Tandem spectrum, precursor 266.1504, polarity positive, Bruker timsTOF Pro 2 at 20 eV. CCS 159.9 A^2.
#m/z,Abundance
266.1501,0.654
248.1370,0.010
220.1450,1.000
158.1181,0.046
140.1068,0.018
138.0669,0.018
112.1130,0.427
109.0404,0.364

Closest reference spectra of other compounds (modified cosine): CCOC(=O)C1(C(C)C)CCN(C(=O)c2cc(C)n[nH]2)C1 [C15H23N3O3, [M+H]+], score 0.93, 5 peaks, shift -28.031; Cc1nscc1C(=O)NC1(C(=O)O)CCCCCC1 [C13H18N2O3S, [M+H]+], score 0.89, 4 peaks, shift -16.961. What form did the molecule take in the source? [M+H]+. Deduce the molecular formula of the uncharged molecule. C13H19N3O3. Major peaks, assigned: 220.1450 C12H18N3O+; 158.1181 C8H16NO2+; 112.1130 C7H14N+; 109.0404 C5H5N2O+. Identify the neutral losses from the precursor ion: CH2O2 (formic acid (or H2O + CO)) to 220.1450. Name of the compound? 1-(5-methyl-1H-pyrazole-3-carbonyl)-3-(propan-2-yl)pyrrolidine-3-carboxylic acid. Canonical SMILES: c1(C)cc(C(=O)N2CCC(C(=O)O)(C(C)C)C2)n[nH]1.
